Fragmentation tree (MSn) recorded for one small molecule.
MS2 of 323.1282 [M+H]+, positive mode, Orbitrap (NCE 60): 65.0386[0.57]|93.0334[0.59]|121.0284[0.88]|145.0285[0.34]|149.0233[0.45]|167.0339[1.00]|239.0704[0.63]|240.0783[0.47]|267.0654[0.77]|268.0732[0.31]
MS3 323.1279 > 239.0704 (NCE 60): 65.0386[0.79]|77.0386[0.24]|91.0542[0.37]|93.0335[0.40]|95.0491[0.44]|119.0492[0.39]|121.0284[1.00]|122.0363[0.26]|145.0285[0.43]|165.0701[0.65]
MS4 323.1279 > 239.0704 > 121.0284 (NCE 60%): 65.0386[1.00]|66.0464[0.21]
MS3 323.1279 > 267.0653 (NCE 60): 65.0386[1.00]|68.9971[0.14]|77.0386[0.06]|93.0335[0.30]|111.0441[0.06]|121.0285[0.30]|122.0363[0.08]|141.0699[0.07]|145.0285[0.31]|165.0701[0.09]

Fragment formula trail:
C20H19O4+ -(C5H8O)-> C15H11O3+
C20H19O4+ -(C4H8)-> C16H11O4+
formula: C20H18O4
class: Phenylpropanoids and polyketides > Flavonoids > Flavones
smiles: CC(C)=CCc1cc2c(=O)cc(-c3ccc(O)cc3)oc2cc1O
name: Licoflavone A
main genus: Glycyrrhiza
